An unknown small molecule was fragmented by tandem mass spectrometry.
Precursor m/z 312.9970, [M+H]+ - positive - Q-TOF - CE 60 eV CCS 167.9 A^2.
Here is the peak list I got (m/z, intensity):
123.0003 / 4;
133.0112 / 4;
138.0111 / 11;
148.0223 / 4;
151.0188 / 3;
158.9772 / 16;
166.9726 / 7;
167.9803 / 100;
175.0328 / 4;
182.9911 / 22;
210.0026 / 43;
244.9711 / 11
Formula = C13H10Cl2N2OS
Name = N-[4-(2,5-dichlorophenyl)-1,3-thiazol-2-yl]cyclopropanecarboxamide
Smiles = O=C(Nc1nc(-c2cc(Cl)ccc2Cl)cs1)C1CC1
